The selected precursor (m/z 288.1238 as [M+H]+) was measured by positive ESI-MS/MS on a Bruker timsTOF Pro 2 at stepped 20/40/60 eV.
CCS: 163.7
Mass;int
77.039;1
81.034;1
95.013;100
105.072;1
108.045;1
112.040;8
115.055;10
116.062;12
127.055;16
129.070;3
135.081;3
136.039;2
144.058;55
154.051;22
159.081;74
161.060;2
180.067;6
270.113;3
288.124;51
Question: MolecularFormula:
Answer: C16H17NO4
Question: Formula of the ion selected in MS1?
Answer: C16H18NO4+
Question: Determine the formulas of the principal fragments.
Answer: 159.081 C11H11O+, 144.058 C10H8O+, 95.013 C5H3O2+
Question: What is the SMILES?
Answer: C1(O)CC(c2cccc(OC)c2)N(C(=O)c2ccco2)C1
